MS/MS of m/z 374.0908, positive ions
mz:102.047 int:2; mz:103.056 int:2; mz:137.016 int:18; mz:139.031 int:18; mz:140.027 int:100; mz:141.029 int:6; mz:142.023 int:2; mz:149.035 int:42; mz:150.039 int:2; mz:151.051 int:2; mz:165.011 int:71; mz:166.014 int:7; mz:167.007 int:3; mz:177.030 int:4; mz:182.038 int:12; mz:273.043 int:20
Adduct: [M+H]+
Formula: C18H16ClN3O4
Fragments: 182.038 C9H9ClNO+; 177.030 C8H5N2O3+; 165.011 C9H6ClO+; 149.035 C7H5N2O2+; 140.027 C7H7ClN+; 139.031 C8H8Cl+; 137.016 C8H6Cl+
Groups: amide, benzene ring, aryl chloride
Name: 3-(4-chlorophenyl)-3-acetamido-N-(2-oxo-2,3-dihydro-1,3-benzoxazol-5-yl)propanamide
Smiles: CC(=O)NC(CC(=O)Nc1ccc2oc(=O)[nH]c2c1)c1ccc(Cl)cc1
Instrument: Bruker timsTOF Pro 2
Collision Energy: 40 eV
Ccs: 197.4
